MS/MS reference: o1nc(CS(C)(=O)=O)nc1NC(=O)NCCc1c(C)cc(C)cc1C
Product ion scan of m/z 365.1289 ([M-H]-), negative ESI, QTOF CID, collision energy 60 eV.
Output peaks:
high: 66.010	78.986	96.021	97.028. mid: 63.963	102.971	117.997	176.014.
